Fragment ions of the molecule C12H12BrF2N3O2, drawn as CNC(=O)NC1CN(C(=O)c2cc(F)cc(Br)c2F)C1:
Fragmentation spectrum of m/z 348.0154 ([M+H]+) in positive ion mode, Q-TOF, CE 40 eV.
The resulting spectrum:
strong (>30%): 218.926 [C7H2BrF2O+]
medium (5-30%): 190.931 [C6H2BrF2+] 272.983 [C10H8BrF2N2+]
weak (<5%): 113.072 [C5H9N2O+] 131.082 235.952 [C7H5BrF2NO+] 273.967 [C10H7BrF2NO+]
